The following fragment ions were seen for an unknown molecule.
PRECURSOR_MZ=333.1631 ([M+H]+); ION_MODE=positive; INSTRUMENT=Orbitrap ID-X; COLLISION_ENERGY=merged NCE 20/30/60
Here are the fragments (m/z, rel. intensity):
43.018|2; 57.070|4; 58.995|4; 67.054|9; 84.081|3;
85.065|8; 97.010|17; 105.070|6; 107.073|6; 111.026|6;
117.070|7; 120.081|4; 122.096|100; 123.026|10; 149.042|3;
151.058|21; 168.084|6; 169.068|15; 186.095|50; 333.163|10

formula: C18H24N2O2S
smiles: Cc1ccc(NC(=O)NCCC(CCO)c2cccs2)cc1C
